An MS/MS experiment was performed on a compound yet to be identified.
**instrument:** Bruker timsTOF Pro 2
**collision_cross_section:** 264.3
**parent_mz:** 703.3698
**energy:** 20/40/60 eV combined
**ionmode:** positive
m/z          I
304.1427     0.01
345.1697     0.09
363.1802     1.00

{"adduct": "[2M+Na]+", "neutral_mass": "340.1899", "precursor_ion": "C38H48N8NaO4+", "fragments": "363.1802 C19H24N4NaO2+, 345.1697 C19H22N4NaO+", "formula": "C19H24N4O2", "rdbe": "10", "groups": "amide; benzene ring; pyrazole", "smiles": "c1(C)cc(NC(=O)C2(NC(C)=O)CCCCC2)nn1-c1ccccc1"}
